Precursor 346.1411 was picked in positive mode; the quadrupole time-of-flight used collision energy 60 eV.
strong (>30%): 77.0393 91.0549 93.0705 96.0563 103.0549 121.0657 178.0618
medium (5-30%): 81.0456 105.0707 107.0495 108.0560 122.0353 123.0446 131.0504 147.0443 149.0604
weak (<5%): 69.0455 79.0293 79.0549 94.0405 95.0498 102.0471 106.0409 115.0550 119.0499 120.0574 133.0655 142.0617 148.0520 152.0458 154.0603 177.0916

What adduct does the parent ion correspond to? [M+H]+
Assigned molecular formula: C17H19N3O5
Functional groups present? carboxylic acid; amide; benzene ring; pyrazole
Canonical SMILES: C1(C(=O)Nc2ccn(CC(=O)O)n2)COc2ccc(OCC)cc2C1
